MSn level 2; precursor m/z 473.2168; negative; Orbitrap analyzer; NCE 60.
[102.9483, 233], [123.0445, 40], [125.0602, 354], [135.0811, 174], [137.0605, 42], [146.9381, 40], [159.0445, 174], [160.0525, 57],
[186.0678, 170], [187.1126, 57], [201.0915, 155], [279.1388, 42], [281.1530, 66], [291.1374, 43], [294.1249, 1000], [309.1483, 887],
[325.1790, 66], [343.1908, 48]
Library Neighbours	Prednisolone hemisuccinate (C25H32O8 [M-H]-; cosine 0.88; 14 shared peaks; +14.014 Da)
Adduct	[M-H]-
Formula	C26H34O8
Fragments	309.1483 C20H21O3-; 294.1249 C19H18O3-; 125.0602 C7H9O2-
Smiles	CC1CC2C(C(O)CC3(C)C2CCC3(O)C(=O)COC(=O)CCC(=O)O)C2(C)C=CC(=O)C=C12
Name	Methylprednisolone hemisuccinate
